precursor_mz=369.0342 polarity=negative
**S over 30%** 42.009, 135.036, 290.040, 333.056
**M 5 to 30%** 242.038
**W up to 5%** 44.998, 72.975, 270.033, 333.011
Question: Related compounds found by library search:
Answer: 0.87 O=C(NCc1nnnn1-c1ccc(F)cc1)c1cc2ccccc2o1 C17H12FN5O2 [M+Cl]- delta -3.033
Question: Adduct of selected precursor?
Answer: [M+Cl]-
Question: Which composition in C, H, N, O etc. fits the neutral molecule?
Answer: C13H11FN6O2S
Question: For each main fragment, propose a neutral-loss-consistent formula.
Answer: 333.056 C13H10FN6O2S-, 72.975 C2HOS-
Question: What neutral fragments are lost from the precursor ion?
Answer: ClH (hydrogen chloride) to 333.056
Question: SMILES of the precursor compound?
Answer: Cc1cc(NC(=O)CSc2nnnn2-c2ccccc2F)no1
Question: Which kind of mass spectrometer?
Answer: Orbitrap ID-X
Question: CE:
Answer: 15% (normalized)
